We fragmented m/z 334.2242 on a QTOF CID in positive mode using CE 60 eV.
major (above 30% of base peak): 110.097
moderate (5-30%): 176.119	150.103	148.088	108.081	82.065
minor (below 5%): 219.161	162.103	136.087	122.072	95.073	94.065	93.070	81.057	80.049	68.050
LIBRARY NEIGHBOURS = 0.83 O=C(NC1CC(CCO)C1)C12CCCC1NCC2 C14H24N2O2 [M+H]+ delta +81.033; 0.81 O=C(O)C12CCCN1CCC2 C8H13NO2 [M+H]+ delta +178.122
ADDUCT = [M+H]+
FORMULA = C17H27N5O2
SMILES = CC(C(=O)N1CCOCC1)N1CCC(c2nnc3n2CCC3)CC1
